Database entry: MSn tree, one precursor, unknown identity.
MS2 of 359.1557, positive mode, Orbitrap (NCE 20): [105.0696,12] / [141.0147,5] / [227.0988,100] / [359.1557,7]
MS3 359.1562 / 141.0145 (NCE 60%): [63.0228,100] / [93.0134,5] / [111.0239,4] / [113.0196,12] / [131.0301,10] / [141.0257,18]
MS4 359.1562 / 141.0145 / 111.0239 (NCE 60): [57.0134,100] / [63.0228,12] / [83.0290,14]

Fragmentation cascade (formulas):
C20H21F2N2O2+, minus C13H18N2O gives C7H3F2O+
Adduct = [M+H]+
Formula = C20H20F2N2O2
Smiles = Cc1ccc(CC(=O)N2CCN(C(=O)c3ccc(F)cc3F)CC2)cc1
